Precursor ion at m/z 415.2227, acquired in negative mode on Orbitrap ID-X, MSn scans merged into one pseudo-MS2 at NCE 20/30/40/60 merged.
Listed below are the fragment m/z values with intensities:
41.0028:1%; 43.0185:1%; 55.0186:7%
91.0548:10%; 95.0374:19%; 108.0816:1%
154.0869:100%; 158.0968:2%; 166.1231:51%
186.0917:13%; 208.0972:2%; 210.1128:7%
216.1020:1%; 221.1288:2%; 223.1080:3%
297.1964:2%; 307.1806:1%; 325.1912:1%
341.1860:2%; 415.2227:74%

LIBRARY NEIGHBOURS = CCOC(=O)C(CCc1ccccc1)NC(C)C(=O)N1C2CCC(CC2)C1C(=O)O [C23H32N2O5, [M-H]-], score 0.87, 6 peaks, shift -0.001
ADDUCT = [M-H]-
FORMULA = C23H32N2O5
PRECURSOR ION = C23H31N2O5-
FRAGMENTS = 166.1231 C10H16NO-, 154.0869 C8H12NO2-, 95.0374 C5H5NO-
NAME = Ramipril (Altace)
SMILES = CCOC(=O)C(CCc1ccccc1)NC(C)C(=O)N1C(C(=O)O)CC2CCCC21
